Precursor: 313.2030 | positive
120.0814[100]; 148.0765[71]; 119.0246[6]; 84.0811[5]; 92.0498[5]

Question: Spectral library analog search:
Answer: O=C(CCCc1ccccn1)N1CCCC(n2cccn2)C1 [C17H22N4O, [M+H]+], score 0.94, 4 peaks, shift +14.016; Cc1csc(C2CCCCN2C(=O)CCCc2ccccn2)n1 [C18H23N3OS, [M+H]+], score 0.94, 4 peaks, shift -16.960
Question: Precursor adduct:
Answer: [M+H]+
Question: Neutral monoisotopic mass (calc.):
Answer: 312.1950
Question: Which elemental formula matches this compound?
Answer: C18H24N4O
Question: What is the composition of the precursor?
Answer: C18H25N4O+
Question: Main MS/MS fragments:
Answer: 148.0765 C9H10NO+; 120.0814 C8H10N+; 84.0811 C5H10N+
Question: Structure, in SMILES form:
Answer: Cc1cnn(C2CCCN(C(=O)CCCc3ccccn3)C2)c1
Question: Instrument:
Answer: Bruker timsTOF Pro 2
Question: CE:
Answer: 40 eV
Question: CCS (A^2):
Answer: 174.9
